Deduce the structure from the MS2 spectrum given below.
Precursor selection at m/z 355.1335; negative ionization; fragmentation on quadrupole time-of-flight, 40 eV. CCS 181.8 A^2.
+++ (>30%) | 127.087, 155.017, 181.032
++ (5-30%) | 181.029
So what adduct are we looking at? [M+HCOO]-. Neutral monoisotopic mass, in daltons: 310.1351. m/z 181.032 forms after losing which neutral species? C7H14N2O3. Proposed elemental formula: C15H22N2O3S. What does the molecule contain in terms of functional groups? sulfone; urea; benzene ring. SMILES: O=C(NCCS(=O)(=O)Cc1ccccc1)NC1CCCC1.
